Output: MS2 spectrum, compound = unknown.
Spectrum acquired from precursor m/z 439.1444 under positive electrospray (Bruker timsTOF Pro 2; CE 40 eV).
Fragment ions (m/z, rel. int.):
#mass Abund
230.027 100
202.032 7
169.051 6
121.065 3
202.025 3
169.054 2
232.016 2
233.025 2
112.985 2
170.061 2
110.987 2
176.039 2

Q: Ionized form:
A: [M+NH4]+
Q: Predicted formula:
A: C22H19N3O4S
Q: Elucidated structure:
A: CNC(=O)C1CN(C(=O)c2cccc(NC(=O)c3cccs3)c2)c2ccccc2O1
Q: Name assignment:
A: N-methyl-4-[3-(thiophene-2-amido)benzoyl]-3,4-dihydro-2H-1,4-benzoxazine-2-carboxamide
